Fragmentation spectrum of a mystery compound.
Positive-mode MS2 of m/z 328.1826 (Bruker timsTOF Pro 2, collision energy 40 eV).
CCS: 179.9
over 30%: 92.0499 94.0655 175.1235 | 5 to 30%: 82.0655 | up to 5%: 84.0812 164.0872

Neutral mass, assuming [M+H]+: 328.1826 - 1.0073 = 327.1753 Da.
Of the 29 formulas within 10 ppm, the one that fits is C19H22FN3O (+1.9 ppm, RDBE 10).
Breaking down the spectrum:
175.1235 C11H15N2+, loss of C8H8FNO
94.0655 C6H8N+, loss of C13H15FN2O
92.0499 C6H6N+, loss of C13H17FN2O
82.0655 C5H8N+, loss of C14H15FN2O
Parts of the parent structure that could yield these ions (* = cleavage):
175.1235 *C1CCCCN1Cc1cccnc1
94.0655 *Cc1cccnc1
92.0499 *Cc1cccnc1
82.0655 *C1CCCCN1*
Everything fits Cc1ccc(NC(=O)C2CCCCN2Cc2cccnc2)c(F)c1, a C19H22FN3O molecule.
Record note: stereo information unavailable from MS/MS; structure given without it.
